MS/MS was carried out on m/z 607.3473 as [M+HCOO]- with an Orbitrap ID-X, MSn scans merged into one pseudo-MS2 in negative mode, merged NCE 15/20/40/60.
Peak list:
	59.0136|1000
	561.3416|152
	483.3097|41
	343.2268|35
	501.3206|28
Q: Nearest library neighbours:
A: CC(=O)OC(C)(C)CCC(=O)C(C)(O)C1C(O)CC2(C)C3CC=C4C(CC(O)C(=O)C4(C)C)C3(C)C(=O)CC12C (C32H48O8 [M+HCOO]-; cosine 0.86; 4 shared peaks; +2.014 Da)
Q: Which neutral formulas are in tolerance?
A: C29H56ClN2O2PS (+0.4 ppm), C27H52FN4O3PS (+1.6 ppm), C28H54F4O2S2 (-1.8 ppm), C32H50O8 (-2.6 ppm); 97 CHNOPSFCl formulas within 5 ppm
Q: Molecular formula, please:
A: C32H50O8
Q: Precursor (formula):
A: C33H51O10-
Q: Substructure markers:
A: 59.0136 = acetate or sugar cross-ring ion
Q: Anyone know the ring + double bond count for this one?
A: 8
Q: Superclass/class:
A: Steroids and steroid derivatives / Cucurbitacins
Q: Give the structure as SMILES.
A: CC(=O)OC(C)(C)CCC(=O)C(C)(O)C1C(O)CC2(C)C3CC=C4C(CC(O)C(O)C4(C)C)C3(C)C(=O)CC12C
Q: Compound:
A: Cucurbitacin IIa
Q: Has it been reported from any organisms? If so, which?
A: Hemsleya pengxianensis, Hemsleya graciliflora, Hemsleya chinensis
